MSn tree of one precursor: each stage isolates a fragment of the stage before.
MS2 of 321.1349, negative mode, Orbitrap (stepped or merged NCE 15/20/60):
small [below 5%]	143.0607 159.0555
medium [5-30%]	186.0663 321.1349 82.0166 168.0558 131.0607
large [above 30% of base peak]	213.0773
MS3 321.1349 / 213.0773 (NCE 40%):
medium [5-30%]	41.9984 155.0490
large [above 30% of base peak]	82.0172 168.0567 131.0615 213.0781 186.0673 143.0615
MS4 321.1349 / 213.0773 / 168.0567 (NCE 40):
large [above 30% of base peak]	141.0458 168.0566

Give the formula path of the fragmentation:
C18H17N4O2-, minus C7H8O gives C11H9N4O-, minus CH3NO gives C10H6N3-
adduct: [M-H]-
formula: C18H18N4O2
smiles: CC(Cc1ccco1)N1CC(O)=C(c2nc3ccccc3[nH]2)C1=N
